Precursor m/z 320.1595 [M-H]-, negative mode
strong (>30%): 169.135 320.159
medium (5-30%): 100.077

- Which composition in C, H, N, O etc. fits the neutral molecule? C14H22F3N3O2
- Identify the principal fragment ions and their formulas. 169.135 C9H17N2O-; 100.077 C5H10NO-
- Deduced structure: CC(C)(C)C(=O)N1CCN(C(=O)NC2(C(F)(F)F)CC2)CC1
- Instrument: Bruker timsTOF Pro 2
- Which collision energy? stepped 20/40/60 eV
- CCS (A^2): 176.4
